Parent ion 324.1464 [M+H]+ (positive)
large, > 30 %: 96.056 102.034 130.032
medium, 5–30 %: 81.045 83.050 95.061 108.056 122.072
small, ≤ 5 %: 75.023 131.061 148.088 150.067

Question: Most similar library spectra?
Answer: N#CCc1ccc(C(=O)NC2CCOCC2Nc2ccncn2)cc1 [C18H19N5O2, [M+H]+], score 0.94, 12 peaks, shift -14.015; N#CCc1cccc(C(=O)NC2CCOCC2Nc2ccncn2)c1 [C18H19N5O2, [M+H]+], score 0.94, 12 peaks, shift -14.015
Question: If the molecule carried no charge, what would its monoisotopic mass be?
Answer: 323.1382
Question: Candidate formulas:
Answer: C17H17N5O2 (+2.8 ppm), C13H22FNO7 (+3.4 ppm), C8H20F3N5O5 (-7.8 ppm); 34 CHNOPSFCl formulas within 10 ppm
Question: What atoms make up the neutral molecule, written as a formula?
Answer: C17H17N5O2
Question: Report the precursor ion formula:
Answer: C17H18N5O2+
Question: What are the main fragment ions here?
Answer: 108.056 C5H6N3+; 102.034 C7H4N+; 96.056 C4H6N3+
Question: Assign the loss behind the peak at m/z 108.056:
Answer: C12H12N2O2
Question: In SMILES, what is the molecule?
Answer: N#Cc1ccc(C(=O)NC2CCOCC2Nc2ccncn2)cc1
Question: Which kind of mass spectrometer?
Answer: Bruker timsTOF Pro 2
Question: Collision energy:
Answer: 60 eV
Question: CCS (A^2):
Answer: 184.6
